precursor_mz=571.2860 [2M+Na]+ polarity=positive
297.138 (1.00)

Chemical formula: C16H19FN2O
Instrument: Bruker timsTOF Pro 2
Which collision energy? stepped 20/40/60 eV
Collision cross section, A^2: 228.7
